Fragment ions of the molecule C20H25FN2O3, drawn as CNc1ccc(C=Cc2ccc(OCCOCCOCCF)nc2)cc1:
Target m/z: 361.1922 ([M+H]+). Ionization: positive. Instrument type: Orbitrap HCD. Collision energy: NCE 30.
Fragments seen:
45.0334 35 C2H5O+
91.0552 25 C4H8FO+
135.0813 14 C6H12FO2+
212.0942 24 C13H12N2O+
227.1176 100 C14H15N2O+
253.1330 50 C16H17N2O+
346.1674 4 C19H23FN2O3+
361.1922 4 C20H26FN2O3+
